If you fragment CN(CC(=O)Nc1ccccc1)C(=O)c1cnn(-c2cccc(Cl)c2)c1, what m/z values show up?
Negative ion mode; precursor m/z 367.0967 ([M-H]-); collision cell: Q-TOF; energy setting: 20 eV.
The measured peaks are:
121.041 53 C6H5N2O-
126.011 4
163.087 4 C9H11N2O-
177.023 96 C9H6ClN2-
240.079 13
248.060 30 C12H11ClN3O-
259.018 3
274.039 100 C13H9ClN3O2-
300.091 6
367.098 16 C19H16ClN4O2-
CCS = 186.1
